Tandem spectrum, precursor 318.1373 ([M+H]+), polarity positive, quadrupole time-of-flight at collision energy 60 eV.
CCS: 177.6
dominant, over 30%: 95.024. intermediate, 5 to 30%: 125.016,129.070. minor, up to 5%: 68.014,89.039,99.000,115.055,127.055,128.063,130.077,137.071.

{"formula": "C17H20ClN3O", "smiles": "CC(C)n1cc(C(=O)N2CC(Cc3ccccc3Cl)C2)cn1", "name": "4-{3-[(2-chlorophenyl)methyl]azetidine-1-carbonyl}-1-(propan-2-yl)-1H-pyrazole"}
